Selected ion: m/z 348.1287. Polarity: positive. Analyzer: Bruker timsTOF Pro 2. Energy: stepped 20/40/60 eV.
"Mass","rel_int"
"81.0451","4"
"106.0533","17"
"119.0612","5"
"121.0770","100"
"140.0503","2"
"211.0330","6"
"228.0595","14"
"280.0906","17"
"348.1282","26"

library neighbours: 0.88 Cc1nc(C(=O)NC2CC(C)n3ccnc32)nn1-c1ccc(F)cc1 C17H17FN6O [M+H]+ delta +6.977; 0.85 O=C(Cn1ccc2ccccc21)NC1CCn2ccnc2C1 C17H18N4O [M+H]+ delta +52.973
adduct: [M+H]+
formula: C19H17N5S
rdbe: 14
smiles: c1ccc(-c2csc3ncnc(N4CCCC4c4ncc[nH]4)c23)cc1
name: 2-(1-{5-phenylthieno[2,3-d]pyrimidin-4-yl}pyrrolidin-2-yl)-1H-imidazole
